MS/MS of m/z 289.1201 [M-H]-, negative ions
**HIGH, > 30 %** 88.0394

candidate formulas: C7H20ClFN6O3 (+1.5 ppm), C16H14N6 (-2.1 ppm), C15H18N2O4 (+2.5 ppm), C6H17F3N8S (+8.5 ppm); 28 CHNOPSFCl formulas within 10 ppm
formula: C15H18N2O4
smiles: CC(NC(=O)Cc1ccc(N2CCCC2=O)cc1)C(=O)O
name: (2S)-2-{2-[4-(2-oxopyrrolidin-1-yl)phenyl]acetamido}propanoic acid
instrument: Bruker timsTOF Pro 2
collision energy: 60 eV
ccs: 181.2
